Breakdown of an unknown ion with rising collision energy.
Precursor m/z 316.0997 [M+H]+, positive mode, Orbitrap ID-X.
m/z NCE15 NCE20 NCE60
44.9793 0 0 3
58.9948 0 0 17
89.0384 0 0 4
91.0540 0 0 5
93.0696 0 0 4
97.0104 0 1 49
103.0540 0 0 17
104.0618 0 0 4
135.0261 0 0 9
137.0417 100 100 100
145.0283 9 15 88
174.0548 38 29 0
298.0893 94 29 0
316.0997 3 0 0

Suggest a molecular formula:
C17H17NO3S
Predicted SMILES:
N(CC(C)(O)Cc1ccsc1)C(=O)c1cc2ccccc2o1
